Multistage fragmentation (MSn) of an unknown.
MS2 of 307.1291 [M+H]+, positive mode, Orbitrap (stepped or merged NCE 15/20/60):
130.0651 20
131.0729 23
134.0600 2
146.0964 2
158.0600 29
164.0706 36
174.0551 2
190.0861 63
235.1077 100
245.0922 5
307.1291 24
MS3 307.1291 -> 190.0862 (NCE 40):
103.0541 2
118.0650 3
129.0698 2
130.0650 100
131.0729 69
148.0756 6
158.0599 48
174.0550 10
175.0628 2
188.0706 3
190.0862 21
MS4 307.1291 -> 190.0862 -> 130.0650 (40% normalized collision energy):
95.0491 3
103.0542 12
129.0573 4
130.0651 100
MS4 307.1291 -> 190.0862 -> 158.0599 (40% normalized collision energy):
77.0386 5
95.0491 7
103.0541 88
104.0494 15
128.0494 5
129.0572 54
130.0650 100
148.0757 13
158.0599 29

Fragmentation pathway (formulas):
C15H19N2O5+ -(C4H7NO3)-> C11H12NO2+ -(C2H4O2)-> C9H8N+
C15H19N2O5+ -(C4H7NO3)-> C11H12NO2+ -(CH4O)-> C10H8NO+
1. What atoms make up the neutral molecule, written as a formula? C15H18N2O5
2. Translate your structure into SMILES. COC(=O)c1ccc2c(c1)CCC(NC(=O)C(C)O)C(=O)N2
